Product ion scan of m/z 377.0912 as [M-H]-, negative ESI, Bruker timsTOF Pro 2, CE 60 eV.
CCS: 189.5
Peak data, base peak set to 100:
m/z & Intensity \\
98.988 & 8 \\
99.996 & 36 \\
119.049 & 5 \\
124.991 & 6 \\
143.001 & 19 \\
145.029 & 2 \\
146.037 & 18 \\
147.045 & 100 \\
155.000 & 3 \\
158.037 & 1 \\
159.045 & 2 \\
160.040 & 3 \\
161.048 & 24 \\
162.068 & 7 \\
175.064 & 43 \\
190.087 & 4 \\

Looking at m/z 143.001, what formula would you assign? C5H4ClN2O-
Elemental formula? C18H19ClN2O5
Tentative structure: COc1cc2c(cc1OC)C(CC(=O)O)N(C(=O)c1cc(Cl)c[nH]1)CC2
